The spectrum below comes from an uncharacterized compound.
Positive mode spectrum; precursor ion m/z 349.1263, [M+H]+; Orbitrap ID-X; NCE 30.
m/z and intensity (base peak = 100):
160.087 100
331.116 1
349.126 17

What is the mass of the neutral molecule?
348.1198
Molecular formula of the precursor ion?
C17H16F3N4O+
Note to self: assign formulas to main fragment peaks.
160.087 C9H10N3+
What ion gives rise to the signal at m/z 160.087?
C9H10N3+
Proposed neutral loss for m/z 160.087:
C8H6F3NO
Which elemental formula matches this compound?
C17H15F3N4O
What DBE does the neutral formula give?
11
Annotated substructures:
amide, benzene ring, pyridine, imidazole, trifluoromethyl
Deduced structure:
Cn1c(CCNC(=O)c2ccc(C(F)(F)F)cc2)nc2cccnc21
Can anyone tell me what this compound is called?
N-(2-{3-METHYL-3H-IMIDAZO[4,5-B]PYRIDIN-2-YL}ETHYL)-4-(TRIFLUOROMETHYL)BENZAMIDE
